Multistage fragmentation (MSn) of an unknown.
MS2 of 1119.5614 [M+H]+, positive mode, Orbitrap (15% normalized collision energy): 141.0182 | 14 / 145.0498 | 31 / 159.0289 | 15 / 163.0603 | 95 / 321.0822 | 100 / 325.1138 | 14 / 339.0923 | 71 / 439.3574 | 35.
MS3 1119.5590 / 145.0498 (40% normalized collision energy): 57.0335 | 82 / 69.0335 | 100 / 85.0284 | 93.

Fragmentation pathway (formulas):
C54H87O24+, minus C48H78O20 gives C6H9O4+
FORMULA: C54H86O24
SMILES: CC1(C)CCC2(C(=O)OC3OC(CO)C(O)C(O)C3O)CCC3(C)C(=CCC4C5(C)CCC(OC6OC(C(=O)O)C(OC7OC(CO)C(O)C(O)C7O)C(OC7OC(CO)C(O)C(O)C7O)C6O)C(C)(C)C5CCC43C)C2C1
